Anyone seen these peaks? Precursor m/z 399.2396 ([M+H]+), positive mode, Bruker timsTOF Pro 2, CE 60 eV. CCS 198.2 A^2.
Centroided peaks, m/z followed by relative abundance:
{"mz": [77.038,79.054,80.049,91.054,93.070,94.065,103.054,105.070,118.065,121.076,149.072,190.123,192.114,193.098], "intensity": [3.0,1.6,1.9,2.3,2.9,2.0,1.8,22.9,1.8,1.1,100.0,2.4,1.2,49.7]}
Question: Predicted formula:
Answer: C22H30N4O3
Question: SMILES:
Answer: CC1Cc2c(C(=O)NCc3ccccc3CN3CCOCC3)nn(C)c2C(C)O1
